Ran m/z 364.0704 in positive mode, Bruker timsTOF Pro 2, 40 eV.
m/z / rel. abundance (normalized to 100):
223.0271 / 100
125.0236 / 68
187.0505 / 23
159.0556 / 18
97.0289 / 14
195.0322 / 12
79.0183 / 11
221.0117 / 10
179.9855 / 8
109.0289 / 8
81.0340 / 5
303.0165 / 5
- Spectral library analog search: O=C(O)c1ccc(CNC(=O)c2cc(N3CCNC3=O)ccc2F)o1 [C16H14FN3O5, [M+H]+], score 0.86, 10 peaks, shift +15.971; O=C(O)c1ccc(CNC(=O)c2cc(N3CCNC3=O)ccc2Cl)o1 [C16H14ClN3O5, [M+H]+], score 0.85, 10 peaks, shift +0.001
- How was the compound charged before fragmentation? [M+H]+
- Assigned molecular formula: C16H14ClN3O5
- SMILES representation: O=C(NCc1ccc(C(=O)O)o1)c1ccc(Cl)c(N2CCNC2=O)c1
